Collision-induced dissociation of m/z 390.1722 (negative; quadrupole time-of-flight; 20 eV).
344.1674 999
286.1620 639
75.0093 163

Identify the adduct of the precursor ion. [M+HCOO]-. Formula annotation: C20H24FNO3. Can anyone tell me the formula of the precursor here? C21H25FNO5-. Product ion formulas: 344.1674 C20H23FNO3-; 286.1620 C18H21FNO-. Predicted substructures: amide; alcohol; benzene ring; aryl fluoride. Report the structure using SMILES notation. Cc1cc(C)cc(OCC(=O)NCC(CO)Cc2ccc(F)cc2)c1.
